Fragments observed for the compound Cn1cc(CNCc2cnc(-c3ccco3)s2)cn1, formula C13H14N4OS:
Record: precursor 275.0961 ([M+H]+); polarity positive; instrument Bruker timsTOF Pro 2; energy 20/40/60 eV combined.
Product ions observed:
30-100%: [95.061 [C5H7N2+]]
5-30%: [124.022 [C6H6NS+] 152.017 [C7H6NOS+] 164.017 [C8H6NOS+]]
0-5%: [275.097 [C13H15N4OS+]]
CCS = 160.0
